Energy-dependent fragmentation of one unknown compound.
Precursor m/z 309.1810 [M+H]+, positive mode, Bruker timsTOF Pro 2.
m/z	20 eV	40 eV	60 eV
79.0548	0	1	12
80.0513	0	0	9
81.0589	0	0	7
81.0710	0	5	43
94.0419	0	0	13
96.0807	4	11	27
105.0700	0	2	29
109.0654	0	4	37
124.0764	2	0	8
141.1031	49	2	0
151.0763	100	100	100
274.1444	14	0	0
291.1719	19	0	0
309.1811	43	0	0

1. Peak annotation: 291.1719 C16H23N2O3+; 274.1444 C16H20NO3+; 151.0763 C9H11O2+; 141.1031 C7H13N2O+; 109.0654 C7H9O+; 105.0700 C8H9+; 96.0807 C6H10N+; 94.0419 C6H6O+
2. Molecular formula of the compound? C16H24N2O4
3. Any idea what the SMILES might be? Cc1oc(C(C)C)cc1C(=O)N1CCCC(O)(CC(N)=O)C1
